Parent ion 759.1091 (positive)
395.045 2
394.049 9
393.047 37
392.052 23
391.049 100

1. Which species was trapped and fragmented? [2M+Na]+
2. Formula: C16H17ClN2O4S
3. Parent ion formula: C32H34Cl2N4NaO8S2+
4. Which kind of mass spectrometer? Bruker timsTOF Pro 2
5. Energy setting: 20 eV
6. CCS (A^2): 268.6
